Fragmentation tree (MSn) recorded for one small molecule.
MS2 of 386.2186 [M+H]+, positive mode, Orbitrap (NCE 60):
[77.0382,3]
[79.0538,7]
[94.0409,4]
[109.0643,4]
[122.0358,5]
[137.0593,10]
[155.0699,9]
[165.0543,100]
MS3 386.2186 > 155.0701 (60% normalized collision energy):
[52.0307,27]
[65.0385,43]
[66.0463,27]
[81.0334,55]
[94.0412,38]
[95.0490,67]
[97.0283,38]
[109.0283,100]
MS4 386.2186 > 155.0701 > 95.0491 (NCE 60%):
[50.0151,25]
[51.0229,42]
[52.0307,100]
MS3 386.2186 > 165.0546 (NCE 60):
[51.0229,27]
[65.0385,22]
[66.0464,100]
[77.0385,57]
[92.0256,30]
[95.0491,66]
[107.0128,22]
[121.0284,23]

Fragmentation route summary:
C20H28N5O3+ -(C11H19N5)-> C9H9O3+
{"formula": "C20H27N5O3", "smiles": "CCNc1cc(C)nc(N2CCN(C(=O)c3ccc(OC)c(OC)c3)CC2)n1"}
